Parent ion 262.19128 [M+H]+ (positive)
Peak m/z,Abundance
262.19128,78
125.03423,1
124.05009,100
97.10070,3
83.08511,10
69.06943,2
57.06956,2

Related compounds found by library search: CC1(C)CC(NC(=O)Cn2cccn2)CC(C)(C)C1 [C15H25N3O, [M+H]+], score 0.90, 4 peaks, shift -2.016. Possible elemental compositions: C15H23N3O (-0.4 ppm), C12H24FN3O2 (-4.8 ppm). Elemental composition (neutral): C15H23N3O. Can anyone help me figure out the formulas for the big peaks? 124.05009 C5H6N3O+, 97.10070 C7H13+, 83.08511 C6H11+. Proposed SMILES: CC(CCC1CCCCC1)NC(=O)c1cccnn1. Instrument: Orbitrap ID-X. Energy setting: NCE 15%.
